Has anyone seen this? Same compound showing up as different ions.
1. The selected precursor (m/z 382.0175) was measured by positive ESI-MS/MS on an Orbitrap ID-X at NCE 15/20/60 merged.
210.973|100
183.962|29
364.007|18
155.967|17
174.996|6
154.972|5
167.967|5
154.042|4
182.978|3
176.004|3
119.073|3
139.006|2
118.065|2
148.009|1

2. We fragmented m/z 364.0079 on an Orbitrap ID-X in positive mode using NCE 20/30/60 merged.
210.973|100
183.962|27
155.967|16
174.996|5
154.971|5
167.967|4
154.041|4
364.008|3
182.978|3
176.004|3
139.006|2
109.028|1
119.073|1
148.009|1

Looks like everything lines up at 381.0102 from 382.0175 as [M+H]+, 381.0112 from 364.0079 as [M+H-H2O]+ neutral.
{"formula": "C16H13Cl2N3O2S", "fragments": "from the [M+H-H2O]+ precursor, 210.973 C8H4ClN2OS+; 182.978 C7H4ClN2S+; 174.996 C8H3N2OS+; 167.967 C7H3ClNS+; 154.041 C8H9ClN+", "smiles": "O=C(NCC(O)c1cccc(Cl)c1)c1cn[nH]c1-c1ccc(Cl)s1"}
